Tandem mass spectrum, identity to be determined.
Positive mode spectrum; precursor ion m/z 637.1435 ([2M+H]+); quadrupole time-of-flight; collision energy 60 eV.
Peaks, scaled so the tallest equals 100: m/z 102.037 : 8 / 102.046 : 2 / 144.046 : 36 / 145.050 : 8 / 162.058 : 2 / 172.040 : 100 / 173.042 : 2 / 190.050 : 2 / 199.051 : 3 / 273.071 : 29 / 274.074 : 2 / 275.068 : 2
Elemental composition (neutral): C15H14N2O4S. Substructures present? carboxylic acid, amide, thioether, benzene ring, pyridine. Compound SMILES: C1(NC(=O)c2cc3ccccc3c(=O)[nH]2)(C(=O)O)CCSC1.
